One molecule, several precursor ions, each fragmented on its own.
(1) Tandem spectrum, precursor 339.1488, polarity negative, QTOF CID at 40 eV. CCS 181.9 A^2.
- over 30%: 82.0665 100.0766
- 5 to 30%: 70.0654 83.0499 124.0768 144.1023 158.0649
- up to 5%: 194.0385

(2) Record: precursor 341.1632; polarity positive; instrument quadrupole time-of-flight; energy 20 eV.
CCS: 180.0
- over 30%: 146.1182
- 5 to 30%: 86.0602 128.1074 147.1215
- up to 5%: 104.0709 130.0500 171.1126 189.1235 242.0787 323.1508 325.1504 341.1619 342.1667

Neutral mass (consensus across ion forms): 340.1561 from 339.1488 as [M-H]-; 340.1559 from 341.1632 as [M+H]+
Give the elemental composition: C17H25ClN2O3
Major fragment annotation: from the [M+H]+ precursor, 323.1508 C17H24ClN2O2+; 146.1182 C7H16NO2+; 128.1074 C7H14NO+; 86.0602 C4H8NO+
Annotation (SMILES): N(C(=O)N1CCOCC1CC(C)O)C(CC)c1cccc(Cl)c1
